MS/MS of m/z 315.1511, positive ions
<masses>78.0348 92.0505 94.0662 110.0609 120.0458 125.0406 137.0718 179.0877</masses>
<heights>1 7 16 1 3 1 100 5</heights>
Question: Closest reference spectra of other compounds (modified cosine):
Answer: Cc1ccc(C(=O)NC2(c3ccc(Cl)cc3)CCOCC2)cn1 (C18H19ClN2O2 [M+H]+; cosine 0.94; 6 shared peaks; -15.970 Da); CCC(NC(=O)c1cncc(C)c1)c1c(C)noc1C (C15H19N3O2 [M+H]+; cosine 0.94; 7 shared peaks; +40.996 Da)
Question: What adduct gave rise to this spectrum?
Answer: [M+H]+
Question: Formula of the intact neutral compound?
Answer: C18H19FN2O2
Question: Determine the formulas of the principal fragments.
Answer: 179.0877 C11H12FO+
Question: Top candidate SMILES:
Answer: Cc1cncc(C(=O)NC2CC(C)(C)Oc3cc(F)ccc32)c1
Question: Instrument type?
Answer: Bruker timsTOF Pro 2
Question: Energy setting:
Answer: 40 eV
Question: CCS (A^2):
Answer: 186.0
